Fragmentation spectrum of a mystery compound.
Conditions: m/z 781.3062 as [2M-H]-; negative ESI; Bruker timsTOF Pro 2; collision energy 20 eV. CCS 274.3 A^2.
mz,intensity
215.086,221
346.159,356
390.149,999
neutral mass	391.1566
precursor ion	C38H49N6O8S2-
fragments	390.149 C19H24N3O4S-; 215.086 C9H15N2O2S-
formula	C19H25N3O4S
rdbe	9
groups	carboxylic acid; aniline nitrogen; sulfonamide; benzene ring; pyrazole
smiles	Cc1nn(CC(C)C)c(C)c1S(=O)(=O)N1CCC(C(=O)O)c2ccccc21
